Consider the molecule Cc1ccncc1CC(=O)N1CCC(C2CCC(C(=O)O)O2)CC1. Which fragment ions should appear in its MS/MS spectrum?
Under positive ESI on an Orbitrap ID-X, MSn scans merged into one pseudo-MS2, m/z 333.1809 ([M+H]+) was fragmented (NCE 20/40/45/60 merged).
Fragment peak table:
51.0229: 11 (C4H3+), 79.0541: 11 (C6H7+), 95.0491: 17 (C6H7O+), 106.0650: 61 (C7H8N+), 107.0729: 24 (C7H9N+), 108.0807: 7 (C7H10N+), 110.0964: 8 (C7H12N+), 134.0599: 93 (C8H8NO+), 154.1225: 60 (C9H16NO+), 200.1280: 85 (C10H18NO3+), 287.1755: 21 (C17H23N2O2+), 333.1809: 100 (C18H25N2O4+)
